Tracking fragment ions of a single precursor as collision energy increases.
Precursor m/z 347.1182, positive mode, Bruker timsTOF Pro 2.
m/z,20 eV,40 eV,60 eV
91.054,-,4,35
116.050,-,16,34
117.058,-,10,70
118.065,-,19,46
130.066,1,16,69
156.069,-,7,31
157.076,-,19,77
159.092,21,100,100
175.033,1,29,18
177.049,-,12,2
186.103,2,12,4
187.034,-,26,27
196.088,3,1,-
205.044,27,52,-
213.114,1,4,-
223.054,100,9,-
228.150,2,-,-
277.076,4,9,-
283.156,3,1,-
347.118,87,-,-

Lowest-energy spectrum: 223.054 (C10H11N2O2S+) on top. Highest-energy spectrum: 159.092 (C10H11N2+) on top.
ADDUCT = [M+H]+
FORMULA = C16H18N4O3S
NAME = 3-({[1-(2-methylphenyl)-1H-imidazol-2-yl]sulfonyl}methyl)-5-(propan-2-yl)-1,2,4-oxadiazole
SMILES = Cc1ccccc1-n1ccnc1S(=O)(=O)Cc1noc(C(C)C)n1
